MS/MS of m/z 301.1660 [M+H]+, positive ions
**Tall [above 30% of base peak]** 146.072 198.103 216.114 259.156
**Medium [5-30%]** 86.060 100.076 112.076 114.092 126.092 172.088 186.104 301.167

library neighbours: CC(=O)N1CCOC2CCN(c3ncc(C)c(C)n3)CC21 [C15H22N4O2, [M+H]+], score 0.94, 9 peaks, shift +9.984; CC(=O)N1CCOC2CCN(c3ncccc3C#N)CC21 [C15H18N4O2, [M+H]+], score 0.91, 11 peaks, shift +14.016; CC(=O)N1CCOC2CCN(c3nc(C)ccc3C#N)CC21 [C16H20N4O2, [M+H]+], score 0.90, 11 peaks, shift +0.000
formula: C16H20N4O2
rdbe: 9
smiles: CC(=O)N1CCOC2CCN(c3nccc(C)c3C#N)CC21
name: 2-{4-acetyl-octahydro-2H-pyrido[4,3-b][1,4]oxazin-6-yl}-4-methylpyridine-3-carbonitrile
instrument: Bruker timsTOF Pro 2
collision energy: 40 eV
ccs: 165.4
